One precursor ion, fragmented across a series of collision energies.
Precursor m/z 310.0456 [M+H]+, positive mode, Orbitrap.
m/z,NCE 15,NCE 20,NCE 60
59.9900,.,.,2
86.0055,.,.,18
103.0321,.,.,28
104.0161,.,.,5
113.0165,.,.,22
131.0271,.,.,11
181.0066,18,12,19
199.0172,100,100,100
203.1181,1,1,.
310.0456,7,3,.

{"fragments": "199.0172 C10H2FN3O+, 181.0066 C7H5N2O2S+, 113.0165 C4H5N2S+", "formula": "C13H9F2N3O2S", "smiles": "O=C(Nc1c(F)cccc1F)c1cnc2n(c1=O)CCS2"}
